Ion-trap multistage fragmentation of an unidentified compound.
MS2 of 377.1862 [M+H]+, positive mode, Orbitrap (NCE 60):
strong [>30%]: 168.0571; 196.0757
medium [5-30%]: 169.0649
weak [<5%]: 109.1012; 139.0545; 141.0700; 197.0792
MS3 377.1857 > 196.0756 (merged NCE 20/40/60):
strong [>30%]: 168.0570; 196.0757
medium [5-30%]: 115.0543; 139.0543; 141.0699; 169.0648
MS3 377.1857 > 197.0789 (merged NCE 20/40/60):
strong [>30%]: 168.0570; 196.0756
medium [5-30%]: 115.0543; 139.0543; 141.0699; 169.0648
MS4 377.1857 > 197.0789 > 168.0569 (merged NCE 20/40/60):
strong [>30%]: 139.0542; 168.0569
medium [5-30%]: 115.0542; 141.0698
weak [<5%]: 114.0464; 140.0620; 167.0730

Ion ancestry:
C23H25N2O3+ -(C10H15NO2)-> C13H10NO+
1. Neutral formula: C23H24N2O3
2. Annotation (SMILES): CC1(C)C2CCC1(C)C(=O)N(CNc1ccc3c(c1)oc1ccccc13)C2=O
3. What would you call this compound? 3-[(dibenzo[b,d]furan-3-ylamino)methyl]-1,8,8-trimethyl-3-azabicyclo[3.2.1]octane-2,4-dione
